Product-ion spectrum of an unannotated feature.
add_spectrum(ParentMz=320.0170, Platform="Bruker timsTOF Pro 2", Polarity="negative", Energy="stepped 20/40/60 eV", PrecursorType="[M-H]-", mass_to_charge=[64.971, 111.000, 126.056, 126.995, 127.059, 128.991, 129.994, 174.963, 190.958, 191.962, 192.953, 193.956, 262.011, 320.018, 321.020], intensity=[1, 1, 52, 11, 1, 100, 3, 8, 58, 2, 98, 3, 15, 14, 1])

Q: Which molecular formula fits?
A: C12H13ClFNO4S
Q: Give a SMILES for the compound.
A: O=C(O)CN(CC1CC1)S(=O)(=O)c1cccc(Cl)c1F
